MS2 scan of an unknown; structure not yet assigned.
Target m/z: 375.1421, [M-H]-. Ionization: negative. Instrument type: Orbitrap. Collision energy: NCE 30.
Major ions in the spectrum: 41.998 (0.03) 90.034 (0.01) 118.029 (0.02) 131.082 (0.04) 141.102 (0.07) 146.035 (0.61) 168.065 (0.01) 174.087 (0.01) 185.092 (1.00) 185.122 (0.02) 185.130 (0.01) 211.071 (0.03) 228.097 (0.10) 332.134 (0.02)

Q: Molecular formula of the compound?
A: C16H20N6O5
Q: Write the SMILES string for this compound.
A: NC(=O)NCCCC(NC(=O)CCn1nnc2ccccc2c1=O)C(=O)O
